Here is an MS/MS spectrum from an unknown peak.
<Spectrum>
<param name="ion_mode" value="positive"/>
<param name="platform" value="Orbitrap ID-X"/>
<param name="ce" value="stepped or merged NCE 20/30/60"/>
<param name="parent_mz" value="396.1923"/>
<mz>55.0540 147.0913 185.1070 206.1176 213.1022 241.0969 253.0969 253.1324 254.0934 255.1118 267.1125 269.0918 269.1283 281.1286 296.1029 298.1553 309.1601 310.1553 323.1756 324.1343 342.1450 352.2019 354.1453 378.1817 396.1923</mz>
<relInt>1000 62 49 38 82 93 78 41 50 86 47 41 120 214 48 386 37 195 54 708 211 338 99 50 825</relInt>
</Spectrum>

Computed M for [M+H]+: 396.1923 - 1.0073 = 395.1850
Formula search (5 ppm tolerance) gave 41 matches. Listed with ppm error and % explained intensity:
C15H30F4NO4P +0.4 ppm, 94%
C15H25N9O2S -0.4 ppm, 98%
C13H27FN7O4P +1.0 ppm, 96%
C22H25N3O4 +1.3 ppm, 99%
C12H23F2N9O4 +2.3 ppm, 98%
The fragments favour C22H25N3O4 (+1.3 ppm; RDBE 12).
How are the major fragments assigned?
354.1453 C19H20N3O4+, loss of C3H6
352.2019 C21H26N3O2+, loss of carbon dioxide (CO2)
342.1450 C18H20N3O4+, loss of C4H6
324.1343 C18H18N3O3+, loss of C4H8O
310.1553 C18H20N3O2+, loss of C4H6O2
298.1553 C17H20N3O2+, loss of C5H6O2
281.1286 C17H17N2O2+, loss of C5H9NO2
269.1283 C16H17N2O2+, loss of C6H9NO2
55.0540 C4H7+, loss of C18H19N3O4
Structural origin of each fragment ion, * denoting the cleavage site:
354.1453 *COc1cccc(O)c1-c1cc(C2CCCNC2)c2c(n1)NC(=O)OC2
352.2019 *Cc1c(C2CCCNC2)cc(-c2c(O)cccc2OCC2CC2)nc1N*
342.1450 *Oc1cccc(O)c1-c1cc(C2CCCNC2)c2c(n1)NC(=O)OC2
324.1343 *c1cccc(O)c1-c1cc(C2CCCNC2)c2c(n1)NC(=O)OC2
Record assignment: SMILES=O=C1Nc2nc(-c3c(O)cccc3OCC3CC3)cc(C3CCCNC3)c2CO1; formula=C22H25N3O4
Based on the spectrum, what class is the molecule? Phenylpyridines
